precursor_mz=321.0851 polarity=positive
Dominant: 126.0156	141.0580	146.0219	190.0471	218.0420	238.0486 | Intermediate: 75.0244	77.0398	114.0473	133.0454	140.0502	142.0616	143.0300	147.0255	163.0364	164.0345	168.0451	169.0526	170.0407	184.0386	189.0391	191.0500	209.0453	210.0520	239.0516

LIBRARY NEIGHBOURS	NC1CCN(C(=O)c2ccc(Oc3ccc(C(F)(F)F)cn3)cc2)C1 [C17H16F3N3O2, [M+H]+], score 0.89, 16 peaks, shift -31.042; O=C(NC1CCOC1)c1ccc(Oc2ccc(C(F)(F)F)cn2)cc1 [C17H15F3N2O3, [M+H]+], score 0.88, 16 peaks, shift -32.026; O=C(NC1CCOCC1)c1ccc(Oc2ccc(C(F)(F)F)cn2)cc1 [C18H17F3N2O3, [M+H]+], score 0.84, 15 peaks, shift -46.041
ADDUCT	[M+H]+
CANDIDATE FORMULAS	C11H17N2O7P (+1.5 ppm), C16H11F3N2O2 (+1.8 ppm), C8H18F2N4O3S2 (-3.2 ppm); 80 CHNOPSFCl formulas within 10 ppm
FORMULA	C16H11F3N2O2
GROUPS	amide, benzene ring, pyridine, trifluoromethyl, alkyne
SMILES	C#CCNC(=O)c1ccc(Oc2ccc(C(F)(F)F)cn2)cc1
INSTRUMENT	Bruker timsTOF Pro 2
COLLISION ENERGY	60 eV
CCS	177.7
